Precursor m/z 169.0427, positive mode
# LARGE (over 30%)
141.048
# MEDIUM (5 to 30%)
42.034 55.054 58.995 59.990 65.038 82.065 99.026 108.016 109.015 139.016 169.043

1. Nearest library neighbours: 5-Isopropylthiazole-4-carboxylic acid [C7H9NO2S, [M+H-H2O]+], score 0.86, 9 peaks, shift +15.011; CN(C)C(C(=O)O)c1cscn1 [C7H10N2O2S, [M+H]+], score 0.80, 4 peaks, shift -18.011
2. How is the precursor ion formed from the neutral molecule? [M+H-H2O]+
3. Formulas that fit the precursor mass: C7H10N2O2S (-1.7 ppm), C5H4F2N6 (-3.0 ppm), C4H8F2N2O4 (+4.2 ppm), C7H7F5 (-4.3 ppm); 6 CHNOPSFCl formulas within 5 ppm
4. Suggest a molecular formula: C7H10N2O2S
5. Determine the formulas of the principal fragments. 141.048 C6H9N2S+
6. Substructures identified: carboxylic acid; thiazole
7. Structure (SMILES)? CC(C)c1sc(N)nc1C(=O)O
8. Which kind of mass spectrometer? Orbitrap ID-X
9. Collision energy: merged NCE 20/30/60
